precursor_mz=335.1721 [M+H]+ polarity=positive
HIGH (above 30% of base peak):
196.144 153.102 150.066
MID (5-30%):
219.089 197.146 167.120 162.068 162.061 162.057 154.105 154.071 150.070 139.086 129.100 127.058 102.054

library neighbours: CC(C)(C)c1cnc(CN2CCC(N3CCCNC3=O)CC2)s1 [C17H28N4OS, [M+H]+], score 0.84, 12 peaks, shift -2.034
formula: C16H22N4O4
groups: ester, amide, methoxy, tertiary amine, benzene ring, imidazole
smiles: C(=O)(CN(CC(=O)Nc1ccc2[nH]c(=O)[nH]c2c1)C(C)(C)C)OC
instrument: Bruker timsTOF Pro 2
collision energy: 40 eV
ccs: 183.7
